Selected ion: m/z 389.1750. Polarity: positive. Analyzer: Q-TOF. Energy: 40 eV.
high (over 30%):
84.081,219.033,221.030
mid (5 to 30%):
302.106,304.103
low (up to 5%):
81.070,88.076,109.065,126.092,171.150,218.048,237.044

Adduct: [M+H]+
Formula: C20H25ClN4O2
Smiles: c1(Cl)cccc(-c2nc(C(=O)N3CCCCC3CC(=O)NCC)c(C)[nH]2)c1
